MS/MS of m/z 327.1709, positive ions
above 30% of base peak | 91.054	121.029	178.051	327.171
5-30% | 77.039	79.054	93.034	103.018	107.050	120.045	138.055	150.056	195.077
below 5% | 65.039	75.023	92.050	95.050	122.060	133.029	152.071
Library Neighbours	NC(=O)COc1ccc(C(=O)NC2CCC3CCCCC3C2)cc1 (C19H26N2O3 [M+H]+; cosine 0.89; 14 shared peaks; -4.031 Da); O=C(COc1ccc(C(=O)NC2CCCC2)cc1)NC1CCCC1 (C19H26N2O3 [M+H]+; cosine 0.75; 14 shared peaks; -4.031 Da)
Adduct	[M+H]+
Formula	C19H22N2O3
Fragments	195.077 C9H11N2O3+; 178.051 C9H8NO3+; 150.056 C8H8NO2+; 121.029 C7H5O2+; 91.054 C7H7+
Rdbe	10
Smiles	CC(CCc1ccccc1)NC(=O)c1ccc(OCC(N)=O)cc1
Name	4-(carbamoylmethoxy)-N-(4-phenylbutan-2-yl)benzamide
Instrument	Bruker timsTOF Pro 2
Collision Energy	20/40/60 eV combined
Ccs	177.7
